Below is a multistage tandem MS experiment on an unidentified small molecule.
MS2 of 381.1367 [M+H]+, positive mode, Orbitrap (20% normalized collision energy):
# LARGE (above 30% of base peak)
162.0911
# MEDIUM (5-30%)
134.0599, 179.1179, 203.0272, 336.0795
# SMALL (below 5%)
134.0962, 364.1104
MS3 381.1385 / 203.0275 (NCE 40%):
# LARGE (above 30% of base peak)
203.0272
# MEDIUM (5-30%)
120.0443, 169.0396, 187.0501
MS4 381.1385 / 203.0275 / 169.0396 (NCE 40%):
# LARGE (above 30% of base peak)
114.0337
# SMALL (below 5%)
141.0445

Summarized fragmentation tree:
C20H21N4O2S+, minus C10H14N2O gives C10H7N2OS+, minus H2S gives C10H5N2O+
{"formula": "C20H20N4O2S", "smiles": "CN(C)C(=O)c1ccc(CNC(=O)c2ncsc2Nc2ccccc2)cc1"}
